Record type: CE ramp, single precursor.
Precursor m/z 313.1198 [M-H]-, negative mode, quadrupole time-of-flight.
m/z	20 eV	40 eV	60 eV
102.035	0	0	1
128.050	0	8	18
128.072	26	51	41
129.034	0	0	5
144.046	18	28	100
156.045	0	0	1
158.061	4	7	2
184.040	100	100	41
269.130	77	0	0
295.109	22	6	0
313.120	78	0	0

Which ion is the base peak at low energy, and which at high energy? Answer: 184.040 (C11H6NO2-) and 144.046 (C9H6NO-), respectively.
- Assigned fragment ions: 295.109 C17H15N2O3-; 269.130 C16H17N2O2-; 184.040 C11H6NO2-; 144.046 C9H6NO-; 128.072 C6H10NO2-; 128.050 C9H6N-
- What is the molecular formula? C17H18N2O4
- Please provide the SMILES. C1CCN(C(=O)Cn2ccc(=O)c3ccccc32)C(C(=O)O)C1
